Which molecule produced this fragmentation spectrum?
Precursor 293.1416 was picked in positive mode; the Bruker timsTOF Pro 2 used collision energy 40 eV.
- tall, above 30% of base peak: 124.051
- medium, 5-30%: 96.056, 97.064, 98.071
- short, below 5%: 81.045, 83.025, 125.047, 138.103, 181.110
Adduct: [M+H]+
Neutral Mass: 292.1336
Precursor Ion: C14H18FN4O2+
Fragments: 124.051 C5H6N3O+; 98.071 C4H8N3+; 96.056 C4H6N3+
Formula: C14H17FN4O2
Rdbe: 8
Groups: urea; benzene ring; pyrazole; aryl fluoride
Name: 1-[2-(2-fluorophenoxy)propyl]-3-(1-methyl-1H-pyrazol-3-yl)urea
Smiles: c1cccc(F)c1OC(C)CNC(=O)Nc1ccn(C)n1
